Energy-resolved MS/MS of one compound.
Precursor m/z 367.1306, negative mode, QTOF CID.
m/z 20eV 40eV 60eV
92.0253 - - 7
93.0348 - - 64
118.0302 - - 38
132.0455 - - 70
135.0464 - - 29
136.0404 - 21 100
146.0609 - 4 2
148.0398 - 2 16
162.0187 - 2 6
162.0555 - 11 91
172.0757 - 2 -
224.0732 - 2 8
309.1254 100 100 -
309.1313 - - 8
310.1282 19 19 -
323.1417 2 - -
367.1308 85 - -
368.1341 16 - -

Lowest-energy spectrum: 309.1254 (C18H17N2O3-) on top. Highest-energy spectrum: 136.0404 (C7H6NO2-) on top.
Ionization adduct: [M-H]-. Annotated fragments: 309.1254 C18H17N2O3-, 162.0555 C9H8NO2-, 148.0398 C8H6NO2-, 136.0404 C7H6NO2-, 132.0455 C8H6NO-, 118.0302 C7H4NO-, 93.0348 C6H5O-. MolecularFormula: C20H20N2O5. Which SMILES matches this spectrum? O=C(O)COc1cccc(C(=O)N2CCNC(=O)CC2c2ccccc2)c1.
